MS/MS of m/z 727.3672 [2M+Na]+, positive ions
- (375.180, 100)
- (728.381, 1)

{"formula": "C20H24N4O2", "fragments": "375.180 C20H24N4NaO2+", "instrument": "Bruker timsTOF Pro 2", "collision_energy": "stepped 20/40/60 eV", "ccs": "266.9"}
